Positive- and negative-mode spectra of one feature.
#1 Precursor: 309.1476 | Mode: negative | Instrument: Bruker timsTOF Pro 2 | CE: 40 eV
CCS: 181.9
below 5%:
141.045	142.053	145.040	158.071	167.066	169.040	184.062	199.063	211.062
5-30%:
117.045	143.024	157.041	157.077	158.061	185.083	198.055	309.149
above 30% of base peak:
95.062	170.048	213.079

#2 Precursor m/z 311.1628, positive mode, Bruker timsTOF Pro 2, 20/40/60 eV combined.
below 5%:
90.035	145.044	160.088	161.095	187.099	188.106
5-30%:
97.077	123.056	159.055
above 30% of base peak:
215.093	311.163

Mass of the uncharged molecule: 310.1549 from 309.1476 as [M-H]-, 310.1555 from 311.1628 as [M+H]+.
What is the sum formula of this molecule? C16H18N6O
Which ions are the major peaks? from the [M-H]- precursor, 213.079 C11H9N4O-, 198.055 C10H6N4O-, 185.083 C10H9N4-, 157.077 C10H9N2-, 95.062 C5H7N2-
Report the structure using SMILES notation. Cc1cc(C(=O)Nc2cccc(-c3nnc(C)n3C)c2)n(C)n1
